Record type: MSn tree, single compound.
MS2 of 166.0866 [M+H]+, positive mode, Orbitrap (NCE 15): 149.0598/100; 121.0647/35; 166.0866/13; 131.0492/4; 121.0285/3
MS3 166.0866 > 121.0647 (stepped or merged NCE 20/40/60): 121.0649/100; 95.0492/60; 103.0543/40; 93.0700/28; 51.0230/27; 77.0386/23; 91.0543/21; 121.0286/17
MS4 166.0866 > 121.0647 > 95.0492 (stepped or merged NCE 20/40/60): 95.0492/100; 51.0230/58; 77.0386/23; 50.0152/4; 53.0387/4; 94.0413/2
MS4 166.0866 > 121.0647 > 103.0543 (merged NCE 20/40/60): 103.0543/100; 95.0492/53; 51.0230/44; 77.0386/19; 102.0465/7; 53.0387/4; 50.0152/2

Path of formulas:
C9H12NO2+ -(CH3NO)-> C8H9O+ -(C2H2)-> C6H7O+
C9H12NO2+ -(CH3NO)-> C8H9O+ -(H2O)-> C8H7+
So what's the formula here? C9H11NO2
Assigned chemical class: Benzenoids > Benzene and substituted derivatives > Benzoic acids and derivatives
What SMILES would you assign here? CCOc1ccccc1C(N)=O
Identified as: 2-ETHOXYBENZAMIDE
